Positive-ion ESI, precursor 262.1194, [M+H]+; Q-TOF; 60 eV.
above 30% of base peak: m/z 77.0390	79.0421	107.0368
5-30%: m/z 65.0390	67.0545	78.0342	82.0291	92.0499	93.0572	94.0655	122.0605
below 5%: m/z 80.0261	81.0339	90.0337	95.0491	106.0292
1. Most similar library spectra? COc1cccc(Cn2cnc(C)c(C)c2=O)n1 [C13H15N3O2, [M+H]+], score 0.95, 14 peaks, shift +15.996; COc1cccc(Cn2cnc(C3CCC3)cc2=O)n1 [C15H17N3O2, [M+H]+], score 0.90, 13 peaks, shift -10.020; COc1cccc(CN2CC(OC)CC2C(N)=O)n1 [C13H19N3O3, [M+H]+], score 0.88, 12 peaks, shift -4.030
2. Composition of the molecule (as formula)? C13H15N3O3
3. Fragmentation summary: 107.0368 C6H5NO+, 79.0421 C5H5N+, 77.0390 C6H5+
4. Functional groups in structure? amide, methoxy, pyridine
5. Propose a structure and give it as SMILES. CN(Cc1cccc(OC)n1)C(=O)c1cc(C)no1
